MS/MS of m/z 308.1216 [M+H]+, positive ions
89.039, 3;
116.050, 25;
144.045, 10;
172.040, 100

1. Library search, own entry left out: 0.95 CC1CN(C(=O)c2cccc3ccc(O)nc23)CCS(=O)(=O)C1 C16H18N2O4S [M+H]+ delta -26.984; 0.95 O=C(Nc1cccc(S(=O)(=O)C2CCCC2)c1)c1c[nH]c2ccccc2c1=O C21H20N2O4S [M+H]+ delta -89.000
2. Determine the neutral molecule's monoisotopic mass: 307.1132
3. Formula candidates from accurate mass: C8H15F2N9S (+1.3 ppm), C16H19FNO2P (+1.9 ppm), C15H15F2N3O2 (+3.6 ppm), C10H13F4N7 (-8.2 ppm), C8H12F3N9O (+8.6 ppm); 37 CHNOPSFCl formulas within 10 ppm
4. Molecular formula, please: C15H15F2N3O2
5. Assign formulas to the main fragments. 172.040 C10H6NO2+; 116.050 C5H7FNO+
6. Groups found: amide; secondary amine; benzene ring; pyridine; piperazine
7. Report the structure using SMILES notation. O=C(c1cccc2ccc(O)nc12)N1CCNCC1C(F)F
8. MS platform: Bruker timsTOF Pro 2
9. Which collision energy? 40 eV
10. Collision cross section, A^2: 165.5
